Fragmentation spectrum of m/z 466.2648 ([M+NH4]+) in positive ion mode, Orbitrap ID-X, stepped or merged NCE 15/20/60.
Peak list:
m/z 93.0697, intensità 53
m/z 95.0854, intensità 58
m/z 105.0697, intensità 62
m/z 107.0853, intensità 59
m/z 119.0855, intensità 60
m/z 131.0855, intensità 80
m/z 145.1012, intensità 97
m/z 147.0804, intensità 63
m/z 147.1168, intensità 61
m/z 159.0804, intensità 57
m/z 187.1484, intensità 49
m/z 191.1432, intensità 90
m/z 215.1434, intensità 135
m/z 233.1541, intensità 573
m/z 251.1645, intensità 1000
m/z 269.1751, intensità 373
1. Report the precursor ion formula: C21H40NO10+
2. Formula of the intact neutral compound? C21H36O10
3. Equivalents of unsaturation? 4
4. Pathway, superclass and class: Terpenoids / Sesquiterpenoids
5. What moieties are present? ketone; alcohol; glycoside
6. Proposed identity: Atractyloside A
7. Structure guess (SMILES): CC(C)(OC1OC(CO)C(O)C(O)C1O)C1CCC(O)(CO)C2CC(=O)C(C)(O)C2C1
8. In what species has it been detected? Atractylodes lancea, Atractylodes japonica and 1 more
